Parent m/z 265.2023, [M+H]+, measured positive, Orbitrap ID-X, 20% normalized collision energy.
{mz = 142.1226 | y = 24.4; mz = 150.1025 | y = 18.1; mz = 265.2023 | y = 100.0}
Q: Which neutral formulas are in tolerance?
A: C14H24N4O (0.0 ppm), C11H25FN4O2 (-4.3 ppm)
Q: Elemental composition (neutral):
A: C14H24N4O
Q: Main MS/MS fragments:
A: 150.1025 C8H12N3+; 142.1226 C8H16NO+
Q: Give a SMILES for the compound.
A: Cc1cc(NCCN2CCOC(C)(C)C2)nc(C)n1
Q: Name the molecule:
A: N-[2-(2,2-dimethylmorpholin-4-yl)ethyl]-2,6-dimethylpyrimidin-4-amine
